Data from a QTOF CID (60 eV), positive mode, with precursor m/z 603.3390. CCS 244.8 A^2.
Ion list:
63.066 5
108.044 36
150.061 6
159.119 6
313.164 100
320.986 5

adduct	[2M+Na]+
formula	C15H22N4O2
smiles	Cn1cccc1C(=O)NC(C)(C)c1noc(C(C)(C)C)n1
